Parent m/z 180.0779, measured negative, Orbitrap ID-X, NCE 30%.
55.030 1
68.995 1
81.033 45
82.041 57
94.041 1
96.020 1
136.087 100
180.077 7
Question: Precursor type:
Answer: [M-H]-
Question: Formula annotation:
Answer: C8H11N3O2
Question: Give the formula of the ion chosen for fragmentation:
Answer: C8H10N3O2-
Question: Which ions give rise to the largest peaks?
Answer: 136.087 C7H10N3-, 82.041 C3H4N3-, 81.033 C3H3N3-
Question: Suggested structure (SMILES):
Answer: O=C(O)C1CCc2nncn2CC1
